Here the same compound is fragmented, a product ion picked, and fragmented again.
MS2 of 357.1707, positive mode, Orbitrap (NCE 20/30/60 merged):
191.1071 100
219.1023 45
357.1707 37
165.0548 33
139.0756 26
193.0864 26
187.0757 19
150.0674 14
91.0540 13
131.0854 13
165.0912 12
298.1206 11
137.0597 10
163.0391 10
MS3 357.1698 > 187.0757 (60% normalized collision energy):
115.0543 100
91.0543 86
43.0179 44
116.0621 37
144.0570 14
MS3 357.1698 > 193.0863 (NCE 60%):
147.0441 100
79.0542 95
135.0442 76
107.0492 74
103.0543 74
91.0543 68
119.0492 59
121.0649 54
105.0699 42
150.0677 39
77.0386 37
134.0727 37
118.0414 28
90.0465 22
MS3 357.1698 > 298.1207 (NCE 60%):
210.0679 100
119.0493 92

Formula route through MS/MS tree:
C21H25O5+ -(C9H14O3)-> C12H11O2+
C21H25O5+ -(C10H12O2)-> C11H13O3+
C21H25O5+ -(C3H7O)-> C18H18O4+
Q: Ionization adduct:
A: [M+H]+
Q: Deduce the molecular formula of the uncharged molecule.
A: C21H24O5
Q: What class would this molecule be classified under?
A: Stilbenes
Q: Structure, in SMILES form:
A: C(C)(C(=O)c1ccc(OC)c(OC)c1)c1cc(CC=C)cc(OC)c1O
Q: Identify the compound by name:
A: Carinatone
Q: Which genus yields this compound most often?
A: Virola
